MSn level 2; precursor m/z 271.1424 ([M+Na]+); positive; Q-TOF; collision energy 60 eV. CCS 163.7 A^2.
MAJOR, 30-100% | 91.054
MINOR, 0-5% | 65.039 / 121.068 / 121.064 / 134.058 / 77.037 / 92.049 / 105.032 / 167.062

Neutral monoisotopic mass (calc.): 248.1525
Possible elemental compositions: C7H20N8S (+0.1 ppm), C14H20N2O2 (+2.8 ppm), C12H25O3P (-3.8 ppm), C13H25ClO2 (-4.5 ppm); 7 CHNOPSFCl formulas within 10 ppm
Deduce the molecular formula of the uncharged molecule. C14H20N2O2
Exercise: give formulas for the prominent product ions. 91.054 C7H7+; 65.039 C5H5+
Total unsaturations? 6
Annotated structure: CC(Cc1ccc(O)cc1)NC(=O)N1CCCC1
